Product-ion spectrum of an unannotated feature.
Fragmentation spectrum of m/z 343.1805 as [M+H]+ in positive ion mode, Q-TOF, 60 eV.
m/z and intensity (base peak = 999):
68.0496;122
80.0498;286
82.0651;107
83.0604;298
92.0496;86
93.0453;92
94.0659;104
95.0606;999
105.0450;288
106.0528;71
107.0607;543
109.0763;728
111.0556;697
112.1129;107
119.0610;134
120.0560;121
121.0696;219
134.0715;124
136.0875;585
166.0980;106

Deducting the [M+H]+ adduct from the precursor gives 343.1805 - 1.0073 = 342.1732 Da.
formula_candidates=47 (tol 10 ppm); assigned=C15H26N4O3S; error=+1.9 ppm; rdbe=5
Product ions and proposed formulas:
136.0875 C7H10N3+, loss of C8H17NO3S
119.0610 C7H7N2+, loss of C8H20N2O3S
111.0556 C5H7N2O+, loss of C10H20N2O2S
109.0763 C6H9N2+, loss of C9H18N2O3S
107.0607 C6H7N2+, loss of C9H20N2O3S
105.0450 C6H5N2+, loss of C9H22N2O3S
95.0606 C5H7N2+, loss of C10H20N2O3S
83.0604 C4H7N2+, loss of C11H20N2O3S
80.0498 C5H6N+, loss of C10H21N3O3S
The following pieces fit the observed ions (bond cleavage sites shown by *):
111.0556 *OC(*)c1cnn(C)c1
109.0763 *CC(*)c1cnn(C)c1
107.0607 *CC(*)c1cnn(C)c1
105.0450 *CC(*)c1cnn(C)c1
Taken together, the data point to CC1CC(C)CN(S(=O)(=O)N2CCOC(c3cnn(C)c3)C2)C1 (C15H26N4O3S).
